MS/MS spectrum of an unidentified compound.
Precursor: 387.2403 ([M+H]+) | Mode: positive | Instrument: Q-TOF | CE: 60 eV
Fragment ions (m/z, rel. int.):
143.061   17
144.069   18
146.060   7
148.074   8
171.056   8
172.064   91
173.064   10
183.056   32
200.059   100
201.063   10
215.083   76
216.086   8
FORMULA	C21H30N4O3
SMILES	COc1ccccc1-n1ncc(C(=O)N2CCN(CC(C)(C)O)CC2C)c1C
NAME	1-{4-[1-(2-methoxyphenyl)-5-methyl-1H-pyrazole-4-carbonyl]-3-methylpiperazin-1-yl}-2-methylpropan-2-ol
